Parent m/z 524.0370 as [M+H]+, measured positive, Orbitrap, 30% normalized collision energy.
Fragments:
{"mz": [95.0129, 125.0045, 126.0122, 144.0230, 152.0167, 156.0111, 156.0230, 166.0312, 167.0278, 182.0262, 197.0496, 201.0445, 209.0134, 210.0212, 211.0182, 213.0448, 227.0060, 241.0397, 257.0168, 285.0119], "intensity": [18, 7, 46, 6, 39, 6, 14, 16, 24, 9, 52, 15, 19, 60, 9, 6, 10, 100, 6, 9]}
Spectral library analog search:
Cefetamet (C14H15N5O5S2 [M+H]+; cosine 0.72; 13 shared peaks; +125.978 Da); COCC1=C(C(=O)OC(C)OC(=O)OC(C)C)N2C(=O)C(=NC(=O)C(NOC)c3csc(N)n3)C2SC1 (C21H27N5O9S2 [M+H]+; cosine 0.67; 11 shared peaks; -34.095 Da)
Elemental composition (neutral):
C19H17N5O7S3
Molecular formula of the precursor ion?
C19H18N5O7S3+
To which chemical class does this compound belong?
Lactams / Beta lactams
What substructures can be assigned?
carboxylic acid; amide; lactam; thioether; furan; thiazole
Canonical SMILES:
C1(NC(=O)C(=NOC)c2csc(N)n2)C(=O)N2C(C(=O)O)=C(CSC(=O)c3ccco3)CSC12
Annotated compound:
Ceftiofur
